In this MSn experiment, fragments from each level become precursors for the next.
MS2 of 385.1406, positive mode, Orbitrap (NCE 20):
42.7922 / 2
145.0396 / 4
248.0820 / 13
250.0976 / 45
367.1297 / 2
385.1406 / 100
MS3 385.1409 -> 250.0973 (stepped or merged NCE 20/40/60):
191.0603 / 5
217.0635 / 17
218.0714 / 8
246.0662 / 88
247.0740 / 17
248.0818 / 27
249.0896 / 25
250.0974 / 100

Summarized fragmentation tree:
C21H17N6O2+ -(C6H5N3O)-> C15H12N3O+
Question: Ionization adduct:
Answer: [M+H]+
Question: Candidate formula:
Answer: C21H16N6O2
Question: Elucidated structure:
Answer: O=C(Nc1cccc(Cn2nc3ccccn3c2=O)c1)c1ccc2cncn2c1
